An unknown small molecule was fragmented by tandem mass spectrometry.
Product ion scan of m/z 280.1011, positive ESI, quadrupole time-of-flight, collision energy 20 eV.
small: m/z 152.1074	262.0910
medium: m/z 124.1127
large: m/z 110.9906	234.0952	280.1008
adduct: [M+H]+
precursor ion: C14H18NO3S+
neutral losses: CH2O2 (formic acid (or H2O + CO)) to 234.0952
formula: C14H17NO3S
groups: carboxylic acid, amide, pyrrolidine, thiophene
smiles: OC(=O)C12CCCCC1CN(C(=O)c1ccsc1)C2
